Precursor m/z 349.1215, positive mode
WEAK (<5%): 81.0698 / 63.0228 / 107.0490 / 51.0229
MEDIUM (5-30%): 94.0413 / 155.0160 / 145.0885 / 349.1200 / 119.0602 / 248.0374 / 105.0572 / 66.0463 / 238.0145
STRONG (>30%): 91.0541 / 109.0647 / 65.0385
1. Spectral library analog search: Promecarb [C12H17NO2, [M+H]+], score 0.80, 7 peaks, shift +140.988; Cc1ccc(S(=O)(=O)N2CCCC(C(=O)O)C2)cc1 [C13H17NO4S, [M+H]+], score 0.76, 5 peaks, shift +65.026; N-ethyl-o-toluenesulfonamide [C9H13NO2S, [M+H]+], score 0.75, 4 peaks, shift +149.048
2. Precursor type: [M+H]+
3. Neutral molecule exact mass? 348.1144
4. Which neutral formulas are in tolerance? C17H20N2O4S (-0.4 ppm), C11H19F3N2O7 (-0.6 ppm), C12H27Cl2N2O3P (+1.7 ppm), C9H20Cl2F2N8 (-4.0 ppm); 48 CHNOPSFCl formulas within 5 ppm
5. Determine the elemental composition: C17H20N2O4S
6. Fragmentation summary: 248.0374 C12H10NO3S+, 155.0160 C7H7O2S+, 119.0602 C7H7N2+, 94.0413 C6H6O+, 91.0541 C7H7+, 66.0463 C5H6+, 65.0385 C5H5+, 63.0228 C5H3+
7. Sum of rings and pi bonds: 9
8. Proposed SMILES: Cc1ccc(S(=O)(=O)n2ccc(C(=O)N3CCC(CO)C3)c2)cc1
9. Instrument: Orbitrap ID-X, MSn scans merged into one pseudo-MS2
10. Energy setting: stepped or merged NCE 20/30/40/45/60
